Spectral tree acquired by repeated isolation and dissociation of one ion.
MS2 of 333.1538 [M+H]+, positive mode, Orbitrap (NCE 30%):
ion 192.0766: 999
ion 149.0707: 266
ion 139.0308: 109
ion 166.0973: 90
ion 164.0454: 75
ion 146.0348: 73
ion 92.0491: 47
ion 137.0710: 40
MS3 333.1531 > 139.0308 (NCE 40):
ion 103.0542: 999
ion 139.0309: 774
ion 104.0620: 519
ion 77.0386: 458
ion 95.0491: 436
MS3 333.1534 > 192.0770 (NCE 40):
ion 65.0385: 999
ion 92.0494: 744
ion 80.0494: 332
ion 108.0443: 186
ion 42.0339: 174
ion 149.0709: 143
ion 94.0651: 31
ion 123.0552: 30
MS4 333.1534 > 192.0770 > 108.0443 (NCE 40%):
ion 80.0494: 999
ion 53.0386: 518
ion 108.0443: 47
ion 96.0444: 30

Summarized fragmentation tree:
C14H20F3N4O2+ -(C5H10F3N)-> C9H10N3O2+ -(C3H4N2O)-> C6H6NO+
Formula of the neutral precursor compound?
C14H19F3N4O2
Connectivity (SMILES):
CC(C)C(NC(=O)N1CCc2c(ncn(C)c2=O)C1)C(F)(F)F
